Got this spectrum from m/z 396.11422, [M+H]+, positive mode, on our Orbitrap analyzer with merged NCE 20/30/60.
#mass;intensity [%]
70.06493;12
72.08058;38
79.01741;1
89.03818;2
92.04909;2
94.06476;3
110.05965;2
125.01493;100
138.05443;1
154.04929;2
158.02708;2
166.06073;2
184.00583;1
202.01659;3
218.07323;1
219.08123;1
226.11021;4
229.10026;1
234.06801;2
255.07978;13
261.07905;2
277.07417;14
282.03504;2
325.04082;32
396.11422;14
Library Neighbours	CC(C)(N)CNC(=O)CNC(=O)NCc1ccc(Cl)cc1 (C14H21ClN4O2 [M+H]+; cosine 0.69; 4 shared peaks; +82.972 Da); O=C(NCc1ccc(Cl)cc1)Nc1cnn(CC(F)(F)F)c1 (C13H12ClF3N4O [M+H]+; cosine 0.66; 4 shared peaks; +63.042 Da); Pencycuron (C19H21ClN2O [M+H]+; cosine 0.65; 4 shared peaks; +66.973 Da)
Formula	C18H22ClN3O3S
Fragments	325.04082 C14H14ClN2O3S+, 125.01493 C7H6Cl+, 72.08058 C4H10N+
Diagnostic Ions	125.01493 = chlorobenzyl; 70.06493 = pyrrolinium (proline/pyrrolidine immonium)
Class	Carboxylic acids and derivatives / Carboxylic acid derivatives
Name	N-[(2-CHLOROPHENYL)METHYL]-3,5-DIMETHYL-4-(PYRROLIDINE-1-SULFONYL)-1H-PYRROLE-2-CARBOXAMIDE
Smiles	Cc1[nH]c(C(=O)NCc2ccccc2Cl)c(C)c1S(=O)(=O)N1CCCC1
